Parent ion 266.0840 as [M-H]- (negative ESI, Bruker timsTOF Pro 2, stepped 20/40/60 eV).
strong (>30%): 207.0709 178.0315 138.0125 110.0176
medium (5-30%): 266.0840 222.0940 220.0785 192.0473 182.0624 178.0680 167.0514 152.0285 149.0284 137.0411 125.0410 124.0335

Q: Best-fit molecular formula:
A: C13H14FNO4
Q: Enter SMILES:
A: COc1ccc(C(=O)N(CC(=O)O)C2CC2)cc1F
